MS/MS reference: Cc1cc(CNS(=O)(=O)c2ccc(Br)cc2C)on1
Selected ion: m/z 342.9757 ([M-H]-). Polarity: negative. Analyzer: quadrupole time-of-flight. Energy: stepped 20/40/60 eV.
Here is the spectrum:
Abundant (30-100%): m/z 78.918 [Br-] 232.927 [C7H6BrO2S-] 247.938 [C7H7BrNO2S-] 342.975 [C12H12BrN2O3S-]
Less abundant (5-30%): m/z 168.966 [C7H6Br-] 184.961 301.949
Low abundance (0-5%): m/z 283.938
